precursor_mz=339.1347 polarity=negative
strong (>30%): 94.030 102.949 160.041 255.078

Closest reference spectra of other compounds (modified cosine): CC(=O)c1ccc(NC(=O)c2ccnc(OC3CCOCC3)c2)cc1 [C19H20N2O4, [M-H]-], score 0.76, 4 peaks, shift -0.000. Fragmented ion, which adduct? [M-H]-. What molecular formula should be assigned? C19H20N2O4. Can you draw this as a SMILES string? COc1ccc(OCC(=O)Nc2ccc(N3CCCC3=O)cc2)cc1. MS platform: Orbitrap ID-X. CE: NCE 60.
